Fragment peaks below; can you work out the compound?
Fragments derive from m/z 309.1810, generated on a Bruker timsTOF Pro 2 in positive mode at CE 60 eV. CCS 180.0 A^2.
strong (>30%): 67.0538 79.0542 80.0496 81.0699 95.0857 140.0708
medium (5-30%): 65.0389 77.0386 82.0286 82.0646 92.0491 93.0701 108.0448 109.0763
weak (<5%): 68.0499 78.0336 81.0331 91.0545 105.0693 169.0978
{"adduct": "[M+H]+", "formula": "C16H24N2O4", "smiles": "COCc1cc(C2CN(C(=O)CC3CCCCC3O)C2)no1"}
